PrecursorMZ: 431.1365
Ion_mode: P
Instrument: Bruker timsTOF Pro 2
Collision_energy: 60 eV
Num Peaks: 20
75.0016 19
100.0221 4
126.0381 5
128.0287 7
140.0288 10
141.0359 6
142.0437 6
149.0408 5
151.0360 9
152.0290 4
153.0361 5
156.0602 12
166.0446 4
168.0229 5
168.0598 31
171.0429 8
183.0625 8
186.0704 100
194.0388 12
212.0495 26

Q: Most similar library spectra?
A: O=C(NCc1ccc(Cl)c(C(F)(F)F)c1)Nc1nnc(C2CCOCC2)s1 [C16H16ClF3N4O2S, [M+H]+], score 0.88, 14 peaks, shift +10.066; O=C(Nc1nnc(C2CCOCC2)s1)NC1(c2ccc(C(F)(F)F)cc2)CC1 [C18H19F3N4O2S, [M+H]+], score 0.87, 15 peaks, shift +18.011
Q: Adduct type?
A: [M+H]+
Q: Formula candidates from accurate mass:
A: C18H21F3N4O3S (+1.3 ppm), C14H28Cl2N6O3S (-6.6 ppm), C21H24ClN4O2P (-7.7 ppm), C17H20F6N2O4 (-8.1 ppm); 240 CHNOPSFCl formulas within 10 ppm
Q: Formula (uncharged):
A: C18H21F3N4O3S
Q: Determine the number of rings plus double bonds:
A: 9
Q: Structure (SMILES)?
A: c1(NC(=O)NC(COC)c2cccc(C(F)(F)F)c2)nnc(C2CCOCC2)s1
